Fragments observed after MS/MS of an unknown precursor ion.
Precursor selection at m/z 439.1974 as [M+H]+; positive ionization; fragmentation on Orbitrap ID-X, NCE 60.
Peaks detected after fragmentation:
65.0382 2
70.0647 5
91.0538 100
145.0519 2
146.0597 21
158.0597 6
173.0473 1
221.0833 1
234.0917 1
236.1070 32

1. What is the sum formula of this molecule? C23H26N4O5
2. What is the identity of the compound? EiM08-12174
3. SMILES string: NC(=O)NCCCC(NC(=O)Cn1ccc2ccc(OCc3ccccc3)cc21)C(=O)O
